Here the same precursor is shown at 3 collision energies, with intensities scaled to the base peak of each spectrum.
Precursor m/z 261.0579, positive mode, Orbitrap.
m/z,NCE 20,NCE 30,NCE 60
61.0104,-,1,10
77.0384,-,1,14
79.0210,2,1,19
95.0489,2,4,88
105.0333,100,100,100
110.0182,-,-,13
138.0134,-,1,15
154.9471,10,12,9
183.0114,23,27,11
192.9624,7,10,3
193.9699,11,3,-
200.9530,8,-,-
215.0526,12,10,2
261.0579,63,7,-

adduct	[M+H]+
fragments	215.0526 C13H11OS+; 183.0114 C8H7O3S+; 138.0134 C7H6OS+; 110.0182 C6H6S+; 105.0333 C7H5O+; 77.0384 C6H5+
formula	C14H12O3S
smiles	CC(C(=O)O)c1ccc(C(=O)c2ccccc2)s1
name	tiaprofenic acid
